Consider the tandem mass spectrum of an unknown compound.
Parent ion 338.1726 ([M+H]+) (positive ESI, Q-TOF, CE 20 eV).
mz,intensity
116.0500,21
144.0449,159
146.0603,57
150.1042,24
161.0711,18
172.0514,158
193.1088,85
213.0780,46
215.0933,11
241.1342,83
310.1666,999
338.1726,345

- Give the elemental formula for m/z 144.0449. C9H6NO+
- Which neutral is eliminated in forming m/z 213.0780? C6H11N3
- Elemental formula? C17H19N7O
- Anyone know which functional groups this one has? amide, benzene ring, piperidine
- Enter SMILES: O=C(c1ccccc1-n1ccnn1)N1CCCC(Cn2cncn2)C1
